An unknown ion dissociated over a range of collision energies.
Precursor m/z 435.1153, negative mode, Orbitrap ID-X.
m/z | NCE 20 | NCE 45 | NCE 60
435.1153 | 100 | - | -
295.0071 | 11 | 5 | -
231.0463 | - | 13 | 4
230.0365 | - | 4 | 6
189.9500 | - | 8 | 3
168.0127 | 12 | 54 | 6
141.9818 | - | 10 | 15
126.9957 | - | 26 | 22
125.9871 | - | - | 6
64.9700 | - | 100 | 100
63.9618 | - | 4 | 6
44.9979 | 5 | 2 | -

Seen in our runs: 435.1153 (C21H24ClN2O4S-) tops the low-energy scan, 64.9700 (HO2S-) tops the high-energy scan.
{"adduct": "[M-H]-", "fragments": "168.0127 C7H6NO2S-; 126.9957 C6H4ClO-; 64.9700 HO2S-", "formula": "C21H25ClN2O4S", "smiles": "O=C(COc1ccc(S(=O)(=O)NCc2ccccc2)cc1Cl)N1CCCCCC1"}
